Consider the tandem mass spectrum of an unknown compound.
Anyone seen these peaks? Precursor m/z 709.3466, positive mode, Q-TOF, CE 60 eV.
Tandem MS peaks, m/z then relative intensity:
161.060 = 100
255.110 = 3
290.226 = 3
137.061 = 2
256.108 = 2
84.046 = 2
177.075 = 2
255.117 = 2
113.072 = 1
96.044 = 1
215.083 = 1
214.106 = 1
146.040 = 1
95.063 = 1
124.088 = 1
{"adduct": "[2M+H]+", "formula": "C19H22N4O3", "smiles": "COc1ccc2oc(CNC3CCC(=O)NC3c3cnn(C)c3)cc2c1"}
